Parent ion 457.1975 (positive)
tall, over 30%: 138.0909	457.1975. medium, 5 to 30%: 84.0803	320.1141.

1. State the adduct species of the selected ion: [M+H]+
2. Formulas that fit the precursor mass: C20H25ClN10O (+0.2 ppm), C22H36ClF3S2 (+0.7 ppm), C25H24N6O3 (-1.7 ppm), C16H33Cl2F3N4O3 (+4.5 ppm), C15H33ClF3N4O4P (+4.9 ppm); 107 CHNOPSFCl formulas within 5 ppm
3. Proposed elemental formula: C25H24N6O3
4. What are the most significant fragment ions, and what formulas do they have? 320.1141 C17H14N5O2+, 138.0909 C8H12NO+, 84.0803 C5H10N+
5. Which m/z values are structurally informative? 84.0803 = tetrahydropyridinium (piperidine type)
6. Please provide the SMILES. c1ccccc1Oc1ccc(-n2c(=O)n(C3CCCN(C(=O)C=C)C3)c3ncnc(N)c32)cc1
7. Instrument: Orbitrap ID-X
8. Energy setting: 20% (normalized)
